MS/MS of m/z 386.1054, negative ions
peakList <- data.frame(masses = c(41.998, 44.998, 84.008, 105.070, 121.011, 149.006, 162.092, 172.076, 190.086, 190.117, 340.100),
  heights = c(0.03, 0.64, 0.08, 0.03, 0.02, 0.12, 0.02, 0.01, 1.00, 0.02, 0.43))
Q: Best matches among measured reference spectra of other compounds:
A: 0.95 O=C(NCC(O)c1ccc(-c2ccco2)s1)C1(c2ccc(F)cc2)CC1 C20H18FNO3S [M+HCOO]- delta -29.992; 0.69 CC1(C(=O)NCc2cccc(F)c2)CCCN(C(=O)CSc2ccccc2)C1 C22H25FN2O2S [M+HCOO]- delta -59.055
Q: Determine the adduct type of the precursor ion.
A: [M+HCOO]-
Q: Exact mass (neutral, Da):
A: 341.1086
Q: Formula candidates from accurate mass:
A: C19H16FNO4 (+2.5 ppm), C19H19NO3S (-4.0 ppm), C7H16F5N7OS (+4.3 ppm); 37 CHNOPSFCl formulas within 5 ppm
Q: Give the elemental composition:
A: C19H19NO3S
Q: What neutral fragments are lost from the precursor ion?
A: CH2O2 (formic acid from the adduct) to 340.100
Q: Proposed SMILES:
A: Cc1ccc(C(=O)NCC(O)c2cc(-c3ccco3)cs2)c(C)c1
Q: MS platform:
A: Orbitrap ID-X
Q: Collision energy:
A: stepped or merged NCE 15/20/60
